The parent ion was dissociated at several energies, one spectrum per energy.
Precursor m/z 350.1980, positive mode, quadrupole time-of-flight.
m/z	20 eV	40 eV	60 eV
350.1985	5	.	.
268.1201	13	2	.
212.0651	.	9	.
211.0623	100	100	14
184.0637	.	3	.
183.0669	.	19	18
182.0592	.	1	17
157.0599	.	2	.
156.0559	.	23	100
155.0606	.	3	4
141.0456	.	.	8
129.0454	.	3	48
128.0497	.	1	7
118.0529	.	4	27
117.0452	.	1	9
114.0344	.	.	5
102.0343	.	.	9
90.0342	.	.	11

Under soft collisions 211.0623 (C11H7N4O+) leads; under hard collisions 156.0559 (C9H6N3+) leads.
ADDUCT: [M+H]+
FORMULA: C20H23N5O
SMILES: N#Cc1cnn(-c2ccc(C(=O)N(C3CCCCC3)C3CC3)cc2)c1N
NAME: 4-(5-amino-4-cyano-1H-pyrazol-1-yl)-N-cyclohexyl-N-cyclopropylbenzamide
